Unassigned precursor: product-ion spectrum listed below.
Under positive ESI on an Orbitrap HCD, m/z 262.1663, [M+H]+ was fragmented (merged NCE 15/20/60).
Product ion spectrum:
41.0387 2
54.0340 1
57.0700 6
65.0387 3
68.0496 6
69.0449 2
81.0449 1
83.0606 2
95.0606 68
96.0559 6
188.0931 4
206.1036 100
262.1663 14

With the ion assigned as [M+H]+, the free molecule has mass 262.1663 - 1.0073 = 261.1590.
3 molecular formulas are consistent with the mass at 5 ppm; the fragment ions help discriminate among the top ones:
C13H19N5O +0.2 ppm, 100%
C13H27NS2 +2.0 ppm, 57%
C10H20FN5O2 -4.1 ppm, 48%
C13H27NS2 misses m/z 95.0606; C13H19N5O gets it as C5H7N2+.
The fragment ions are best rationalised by C13H19N5O (delta +0.2 ppm, RDBE 7).
Key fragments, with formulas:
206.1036 C9H12N5O+, loss of butene (C4H8)
188.0931 C9H10N5+, loss of C4H10O
96.0559 C4H6N3+, loss of C9H14N2O
95.0606 C5H7N2+, loss of C8H13N3O
57.0700 C4H9+, loss of C9H11N5O; butyl cation
Here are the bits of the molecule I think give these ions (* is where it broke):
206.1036 *n1cc(NC(=O)Cn2cc(C)cn2)cn1
95.0606 *Cn1cc(C)cn1
57.0700 *C(C)(C)C
Output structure c1c(C)cnn1CC(=O)Nc1cnn(C(C)(C)C)c1, formula C13H19N5O.
